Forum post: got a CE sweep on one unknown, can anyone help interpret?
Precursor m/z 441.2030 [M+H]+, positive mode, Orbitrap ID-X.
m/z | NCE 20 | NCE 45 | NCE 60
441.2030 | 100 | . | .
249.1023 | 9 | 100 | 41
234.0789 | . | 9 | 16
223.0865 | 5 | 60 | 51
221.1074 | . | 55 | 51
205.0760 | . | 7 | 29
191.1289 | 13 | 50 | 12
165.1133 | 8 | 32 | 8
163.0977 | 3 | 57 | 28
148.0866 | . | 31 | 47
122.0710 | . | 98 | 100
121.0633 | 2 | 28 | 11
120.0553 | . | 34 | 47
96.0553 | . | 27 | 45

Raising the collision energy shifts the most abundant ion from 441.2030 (C25H25N6O2+) to 122.0710 (C6H8N3+).
Based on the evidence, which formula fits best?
C25H24N6O2
Known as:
1-[4-(PYRIMIDIN-2-YL)PIPERAZIN-1-YL]-2-[4-(QUINOXALIN-2-YL)PHENOXY]PROPAN-1-ONE
SMILES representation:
c1ccnc(N2CCN(C(=O)C(C)Oc3ccc(-c4cnc5ccccc5n4)cc3)CC2)n1
